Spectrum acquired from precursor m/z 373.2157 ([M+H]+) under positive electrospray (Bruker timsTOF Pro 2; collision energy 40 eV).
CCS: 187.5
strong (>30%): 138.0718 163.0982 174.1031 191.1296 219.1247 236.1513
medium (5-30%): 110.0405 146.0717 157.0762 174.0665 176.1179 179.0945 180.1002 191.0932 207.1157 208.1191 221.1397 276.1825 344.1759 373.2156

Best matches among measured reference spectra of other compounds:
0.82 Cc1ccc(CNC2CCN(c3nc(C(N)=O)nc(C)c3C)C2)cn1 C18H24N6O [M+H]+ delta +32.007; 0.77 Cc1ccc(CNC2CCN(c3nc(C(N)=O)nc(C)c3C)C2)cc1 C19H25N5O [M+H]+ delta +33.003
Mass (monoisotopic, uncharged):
372.2074
Determine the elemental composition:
C19H25FN6O
Neutral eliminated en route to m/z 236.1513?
C8H8FN
SMILES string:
CCC(NC1CCN(c2nc(C(N)=O)nc(C)c2C)C1)c1ccc(F)cn1
Any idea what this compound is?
4-[(3R)-3-{[1-(5-fluoropyridin-2-yl)propyl]amino}pyrrolidin-1-yl]-5,6-dimethylpyrimidine-2-carboxamide
